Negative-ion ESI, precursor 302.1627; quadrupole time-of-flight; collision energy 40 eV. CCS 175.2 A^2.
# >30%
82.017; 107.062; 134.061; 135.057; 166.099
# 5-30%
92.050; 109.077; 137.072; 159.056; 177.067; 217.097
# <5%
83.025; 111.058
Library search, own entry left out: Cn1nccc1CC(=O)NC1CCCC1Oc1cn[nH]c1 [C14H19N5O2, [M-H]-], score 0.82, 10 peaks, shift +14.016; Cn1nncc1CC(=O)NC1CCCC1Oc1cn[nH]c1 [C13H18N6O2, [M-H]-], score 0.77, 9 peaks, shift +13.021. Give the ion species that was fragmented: [M-H]-. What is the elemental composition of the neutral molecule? C15H21N5O2. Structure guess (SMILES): Cc1cc(CC(=O)NC2CCCC2Oc2cn[nH]c2)n(C)n1.
